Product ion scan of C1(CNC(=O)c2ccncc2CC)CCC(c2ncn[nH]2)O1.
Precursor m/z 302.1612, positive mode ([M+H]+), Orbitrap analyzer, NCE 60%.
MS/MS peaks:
S >30%: 106.0647 [C7H8N+] / 134.0596 [C8H8NO+]
M 5-30%: 79.0538 / 80.0491 [C5H6N+] / 95.0488 / 96.0440 [C5H6NO+] / 98.0345 [C3H4N3O+] / 108.0552 [C5H6N3+] / 116.0490 [C8H6N+] / 121.0644 / 134.0710 [C7H8N3+]
W <5%: 70.0396 [C2H4N3+] / 78.0335 [C5H4N+] / 96.0552 [C4H6N3+]
